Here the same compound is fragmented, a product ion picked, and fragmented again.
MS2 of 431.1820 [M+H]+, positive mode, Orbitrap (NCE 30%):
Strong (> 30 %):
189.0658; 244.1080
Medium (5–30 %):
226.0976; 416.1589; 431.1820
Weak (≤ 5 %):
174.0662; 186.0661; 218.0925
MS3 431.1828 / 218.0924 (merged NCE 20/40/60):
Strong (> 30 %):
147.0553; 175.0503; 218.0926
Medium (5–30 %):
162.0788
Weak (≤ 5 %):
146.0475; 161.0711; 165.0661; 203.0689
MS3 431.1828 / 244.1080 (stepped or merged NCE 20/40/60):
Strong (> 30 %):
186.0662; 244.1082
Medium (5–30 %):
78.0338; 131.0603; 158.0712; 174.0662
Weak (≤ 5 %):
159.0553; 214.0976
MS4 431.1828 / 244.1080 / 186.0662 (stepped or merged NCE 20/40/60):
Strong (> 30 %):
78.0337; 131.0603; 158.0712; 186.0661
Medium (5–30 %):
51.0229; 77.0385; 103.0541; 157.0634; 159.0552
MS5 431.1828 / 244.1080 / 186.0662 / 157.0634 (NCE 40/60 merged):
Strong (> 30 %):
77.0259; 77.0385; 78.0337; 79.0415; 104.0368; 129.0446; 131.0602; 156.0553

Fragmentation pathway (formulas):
C23H23N6O3+, minus C12H11N3O gives C11H12N3O2+
C23H23N6O3+, minus C10H9N3O gives C13H14N3O2+, minus C3H6O gives C10H8N3O+, minus CHO gives C9H7N3+
1. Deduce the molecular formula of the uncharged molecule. C23H22N6O3
2. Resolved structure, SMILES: COc1c2ccc(C(=O)N3CC(Cn4nc(-c5cccnc5)ccc4=O)C3)cc2nn1C
